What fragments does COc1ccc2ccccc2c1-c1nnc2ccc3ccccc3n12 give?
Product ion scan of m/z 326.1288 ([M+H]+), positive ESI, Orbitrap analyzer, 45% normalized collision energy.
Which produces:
- LARGE, >30%: 143.060	311.105 [C20H13N3O+]	326.129 [C21H16N3O+]
- MEDIUM, 5-30%: 116.049	183.068	294.103 [C20H12N3+]	310.098 [C20H12N3O+]
- SMALL, <5%: 134.060	282.093
